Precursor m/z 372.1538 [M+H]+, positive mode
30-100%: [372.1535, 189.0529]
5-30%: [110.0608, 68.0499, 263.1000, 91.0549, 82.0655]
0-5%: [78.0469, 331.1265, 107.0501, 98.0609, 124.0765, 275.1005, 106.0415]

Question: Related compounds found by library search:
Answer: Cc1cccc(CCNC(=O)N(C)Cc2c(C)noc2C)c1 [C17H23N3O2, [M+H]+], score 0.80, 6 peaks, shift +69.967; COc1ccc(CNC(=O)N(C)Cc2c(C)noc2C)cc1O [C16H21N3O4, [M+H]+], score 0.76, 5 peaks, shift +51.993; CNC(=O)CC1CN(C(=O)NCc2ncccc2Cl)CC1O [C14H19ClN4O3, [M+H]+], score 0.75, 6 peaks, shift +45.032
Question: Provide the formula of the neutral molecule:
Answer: C17H20F3N3O3
Question: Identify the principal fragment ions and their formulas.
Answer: 263.1000 C11H14F3N2O2+, 189.0529 C9H8F3O+, 68.0499 C4H6N+
Question: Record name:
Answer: 3-[(3,5-dimethyl-1,2-oxazol-4-yl)methyl]-3-methyl-1-{[3-(2,2,2-trifluoroethoxy)phenyl]methyl}urea
Question: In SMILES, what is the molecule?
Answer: Cc1noc(C)c1CN(C)C(=O)NCc1cccc(OCC(F)(F)F)c1
Question: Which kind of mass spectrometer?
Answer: Bruker timsTOF Pro 2
Question: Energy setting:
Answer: stepped 20/40/60 eV
Question: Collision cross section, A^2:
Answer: 171.8
